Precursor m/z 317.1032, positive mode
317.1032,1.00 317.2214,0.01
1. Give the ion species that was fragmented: [M+H]+
2. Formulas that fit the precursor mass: C18H12N4O2 (-0.3 ppm), C11H17F4N2O2P (-1.4 ppm), C8H18FN4O6P (+3.6 ppm), C13H12F4N4O (+3.8 ppm); 32 CHNOPSFCl formulas within 5 ppm
3. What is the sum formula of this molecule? C18H12N4O2
4. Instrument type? Orbitrap ID-X
5. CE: 20% (normalized)
